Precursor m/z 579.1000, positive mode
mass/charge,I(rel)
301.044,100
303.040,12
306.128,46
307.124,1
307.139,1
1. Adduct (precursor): [2M+Na]+
2. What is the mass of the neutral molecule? 278.0548
3. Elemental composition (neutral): C13H14N2OS2
4. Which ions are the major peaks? 301.044 C13H14N2NaOS2+
5. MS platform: Bruker timsTOF Pro 2
6. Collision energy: 20 eV
7. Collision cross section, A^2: 234.2
